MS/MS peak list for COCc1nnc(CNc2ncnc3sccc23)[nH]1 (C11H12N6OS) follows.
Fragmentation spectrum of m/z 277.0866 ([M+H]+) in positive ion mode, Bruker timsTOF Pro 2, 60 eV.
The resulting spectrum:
|| Ion m/z || height || Ion ||
|| 83.037 || 7 ||  ||
|| 98.061 || 6 ||  ||
|| 107.991 || 10 ||  ||
|| 108.998 || 13 ||  ||
|| 110.006 || 20 ||  ||
|| 122.007 || 6 ||  ||
|| 124.009 || 7 ||  ||
|| 125.017 || 5 ||  ||
|| 135.002 || 100 || C6H3N2S+ ||
|| 137.017 || 22 || C6H5N2S+ ||
|| 152.028 || 70 || C6H6N3S+ ||
|| 161.017 || 4 ||  ||
|| 164.029 || 55 || C7H6N3S+ ||
|| 176.028 || 77 ||  ||
|| 188.029 || 4 ||  ||
|| 191.040 || 5 ||  ||
